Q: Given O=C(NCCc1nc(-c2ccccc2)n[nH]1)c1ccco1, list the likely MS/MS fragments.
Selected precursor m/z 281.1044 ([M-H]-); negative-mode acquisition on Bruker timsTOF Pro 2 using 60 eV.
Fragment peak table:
strong (>30%): 158.0726 115.0431
medium (5-30%): 130.0656
weak (<5%): 67.0191
Ion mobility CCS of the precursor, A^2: 168.8
